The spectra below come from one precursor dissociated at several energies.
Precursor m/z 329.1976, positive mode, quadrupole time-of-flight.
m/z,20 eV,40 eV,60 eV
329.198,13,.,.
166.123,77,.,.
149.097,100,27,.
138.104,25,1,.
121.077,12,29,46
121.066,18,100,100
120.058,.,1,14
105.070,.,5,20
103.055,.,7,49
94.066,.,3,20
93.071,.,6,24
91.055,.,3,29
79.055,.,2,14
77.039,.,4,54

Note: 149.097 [C10H13O+] is the top peak at low CE, replaced by 121.066 [C8H9O+] once the energy is high.
Fragmented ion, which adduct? [M+H]+
Major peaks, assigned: 166.123 C10H16NO+; 149.097 C10H13O+; 138.104 C7H12N3+; 121.077 C7H9N2+; 121.066 C8H9O+; 120.058 C6H6N3+; 105.070 C8H9+; 103.055 C8H7+
What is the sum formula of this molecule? C18H24N4O2
Best-matching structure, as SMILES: CCOc1ccccc1CCNC(=O)NC1CCc2cn[nH]c2C1
